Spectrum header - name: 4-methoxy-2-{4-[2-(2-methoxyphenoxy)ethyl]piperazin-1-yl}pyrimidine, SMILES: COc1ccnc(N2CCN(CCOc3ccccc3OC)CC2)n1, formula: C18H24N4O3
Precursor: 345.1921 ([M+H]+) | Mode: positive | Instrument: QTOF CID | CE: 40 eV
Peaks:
high: 152.0825 [C7H10N3O+]	178.0981 [C9H12N3O+] | mid: 95.0609 [C5H7N2+]	109.0404 [C5H5N2O+]	126.0670 [C5H8N3O+] | low: 70.0655 [C4H8N+]	96.0448	124.0876 [C6H10N3+]	137.0589 [C8H9O2+]	138.0665 [C6H8N3O+]	150.0676 [C7H8N3O+]	151.0754 [C9H11O2+]	194.1184 [C11H16NO2+]
CCS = 182.6
